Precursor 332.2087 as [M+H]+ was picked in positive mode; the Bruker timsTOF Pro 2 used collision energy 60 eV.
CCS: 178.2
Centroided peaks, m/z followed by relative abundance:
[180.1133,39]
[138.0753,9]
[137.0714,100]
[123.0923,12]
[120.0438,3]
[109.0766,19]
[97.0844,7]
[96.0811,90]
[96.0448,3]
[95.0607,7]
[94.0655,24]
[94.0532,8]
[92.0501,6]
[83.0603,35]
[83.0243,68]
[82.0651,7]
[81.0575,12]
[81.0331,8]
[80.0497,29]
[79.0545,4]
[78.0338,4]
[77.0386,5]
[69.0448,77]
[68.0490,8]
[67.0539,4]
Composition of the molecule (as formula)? C17H25N5O2. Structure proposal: Cc1noc(C2CCN(CC3CCOC3c3ccnn3C)CC2)n1.
